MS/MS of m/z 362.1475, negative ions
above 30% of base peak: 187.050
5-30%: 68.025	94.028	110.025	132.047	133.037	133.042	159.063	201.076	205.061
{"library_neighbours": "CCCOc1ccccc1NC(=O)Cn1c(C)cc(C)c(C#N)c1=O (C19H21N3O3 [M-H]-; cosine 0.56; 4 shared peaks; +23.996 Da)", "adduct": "[M+HCOO]-", "neutral_mass": "317.1488", "formula": "C15H19N5O3", "rdbe": "9", "smiles": "CCOc1ncccc1C(=O)N1CCC(O)(Cn2ccnn2)C1", "instrument": "Bruker timsTOF Pro 2", "collision_energy": "40 eV", "ccs": "182.1"}
